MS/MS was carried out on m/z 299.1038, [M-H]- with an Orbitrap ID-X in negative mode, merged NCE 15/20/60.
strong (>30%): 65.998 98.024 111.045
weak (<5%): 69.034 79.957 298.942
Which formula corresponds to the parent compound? C16H16N2O4
Can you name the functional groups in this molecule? ester, ketone, methoxy, pyridine
Translate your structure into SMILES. COC(=O)C1=C(N)OC2=C(C(=O)CCC2)C1c1cccnc1
Record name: methyl 2-amino-5-oxo-4-pyridin-3-yl-4,6,7,8-tetrahydrochromene-3-carboxylate
